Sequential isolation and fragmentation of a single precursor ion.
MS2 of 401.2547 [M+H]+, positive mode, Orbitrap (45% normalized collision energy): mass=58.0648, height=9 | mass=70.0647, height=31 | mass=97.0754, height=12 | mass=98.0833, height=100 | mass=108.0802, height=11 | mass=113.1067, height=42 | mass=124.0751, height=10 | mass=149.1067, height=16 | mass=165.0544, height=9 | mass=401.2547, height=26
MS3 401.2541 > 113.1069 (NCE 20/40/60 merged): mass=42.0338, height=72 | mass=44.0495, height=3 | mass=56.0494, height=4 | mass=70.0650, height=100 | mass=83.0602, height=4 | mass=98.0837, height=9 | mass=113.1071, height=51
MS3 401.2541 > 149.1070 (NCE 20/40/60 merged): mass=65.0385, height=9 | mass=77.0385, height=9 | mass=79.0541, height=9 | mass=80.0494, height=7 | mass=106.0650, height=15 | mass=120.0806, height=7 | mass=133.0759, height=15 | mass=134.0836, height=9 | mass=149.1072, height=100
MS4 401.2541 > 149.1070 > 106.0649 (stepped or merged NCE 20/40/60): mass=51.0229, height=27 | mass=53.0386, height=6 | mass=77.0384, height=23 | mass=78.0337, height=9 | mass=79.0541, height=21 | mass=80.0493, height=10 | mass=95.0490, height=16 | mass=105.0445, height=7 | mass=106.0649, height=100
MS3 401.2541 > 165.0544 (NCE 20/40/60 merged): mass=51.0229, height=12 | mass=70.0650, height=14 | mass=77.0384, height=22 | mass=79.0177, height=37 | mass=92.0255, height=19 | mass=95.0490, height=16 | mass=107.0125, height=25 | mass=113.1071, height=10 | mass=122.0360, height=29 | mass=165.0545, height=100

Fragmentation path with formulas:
C22H33N4O3+ -(C16H20N2O3)-> C6H13N2+
C22H33N4O3+ -(C13H20N2O3)-> C9H13N2+ -(C2H5N)-> C7H8N+
Q: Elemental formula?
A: C22H32N4O3
Q: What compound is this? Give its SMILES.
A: CN1CCN(CC#CCOC2CCN(C(=O)c3noc4c3CCCC4)CC2)CC1
